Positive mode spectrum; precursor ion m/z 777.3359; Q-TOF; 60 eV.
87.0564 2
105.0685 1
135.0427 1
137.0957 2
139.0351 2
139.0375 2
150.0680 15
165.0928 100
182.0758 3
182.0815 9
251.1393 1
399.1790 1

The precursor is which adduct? [2M+H]+
What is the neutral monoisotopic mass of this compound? 388.1634
What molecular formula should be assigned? C20H24N2O6
Assign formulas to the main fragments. 182.0815 C9H12NO3+, 165.0928 C10H13O2+
Top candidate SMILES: COc1ccc(OC)c(C(C)NC(=O)NCCOc2ccc3c(c2)OCO3)c1
Which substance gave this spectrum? 3-[2-(1,3-dioxaindan-5-yloxy)ethyl]-1-[1-(2,5-dimethoxyphenyl)ethyl]urea
